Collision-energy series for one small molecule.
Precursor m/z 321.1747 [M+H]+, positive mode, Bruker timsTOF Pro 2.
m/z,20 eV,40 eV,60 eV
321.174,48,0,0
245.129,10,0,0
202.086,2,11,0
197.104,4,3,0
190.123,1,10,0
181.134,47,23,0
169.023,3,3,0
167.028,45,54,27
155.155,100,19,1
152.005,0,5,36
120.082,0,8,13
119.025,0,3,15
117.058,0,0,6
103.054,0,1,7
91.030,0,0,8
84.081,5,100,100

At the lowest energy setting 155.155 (C9H19N2+) is the base peak; at the highest, 84.081 (C5H10N+) is.
FRAGMENTS: 181.134 C10H17N2O+, 167.028 C7H7N2OS+, 155.155 C9H19N2+, 152.005 C6H4N2OS+, 120.082 C8H10N+, 119.025 C6H3N2O+, 84.081 C5H10N+
FORMULA: C16H24N4OS
SMILES: C1CCCN1CC1CCN(C(=O)Nc2ccnc(SC)c2)C1
NAME: N-[2-(methylsulfanyl)pyridin-4-yl]-3-[(pyrrolidin-1-yl)methyl]pyrrolidine-1-carboxamide
